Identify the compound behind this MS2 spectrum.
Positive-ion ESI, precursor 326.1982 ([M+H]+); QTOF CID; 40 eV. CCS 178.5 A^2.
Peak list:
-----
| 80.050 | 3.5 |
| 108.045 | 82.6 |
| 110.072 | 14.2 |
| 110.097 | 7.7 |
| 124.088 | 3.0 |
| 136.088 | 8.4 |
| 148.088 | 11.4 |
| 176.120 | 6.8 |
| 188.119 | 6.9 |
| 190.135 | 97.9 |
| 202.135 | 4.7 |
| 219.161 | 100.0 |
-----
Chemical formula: C18H23N5O
Canonical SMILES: Cc1c[nH]cc1C(=O)N1CC(c2nc(C3CC3)n[nH]2)C(C2CC2)C1
